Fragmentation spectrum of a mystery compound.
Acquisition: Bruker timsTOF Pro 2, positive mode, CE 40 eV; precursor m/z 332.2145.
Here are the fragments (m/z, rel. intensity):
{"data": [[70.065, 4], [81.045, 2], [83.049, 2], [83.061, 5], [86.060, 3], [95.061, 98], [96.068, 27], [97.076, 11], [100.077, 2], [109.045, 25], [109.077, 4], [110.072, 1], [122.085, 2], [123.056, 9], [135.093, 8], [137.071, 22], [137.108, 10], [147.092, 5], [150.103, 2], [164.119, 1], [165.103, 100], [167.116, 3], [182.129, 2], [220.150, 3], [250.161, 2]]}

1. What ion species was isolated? [M+H]+
2. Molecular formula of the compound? C19H26FN3O
3. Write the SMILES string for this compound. C(CC(C)NC1CCCOC1c1nccn1C)c1ccccc1F
